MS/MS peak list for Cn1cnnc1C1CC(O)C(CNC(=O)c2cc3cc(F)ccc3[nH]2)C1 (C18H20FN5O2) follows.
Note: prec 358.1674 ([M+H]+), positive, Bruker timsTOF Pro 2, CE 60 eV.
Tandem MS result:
strong (>30%): 162.036 [C9H5FNO+] 162.104 134.041 [C8H5FN+] 107.030 84.056 [C3H6N3+]
medium (5-30%): 147.080 79.055 [C6H7+] 146.072 77.039 [C6H5+] 150.103 [C8H12N3+] 197.140 [C9H17N4O+] 179.130 97.065 [C6H9O+] 110.071 [C5H8N3+] 149.094 120.061 94.066
weak (<5%): 134.073 160.088 136.057 [C8H7FN+]
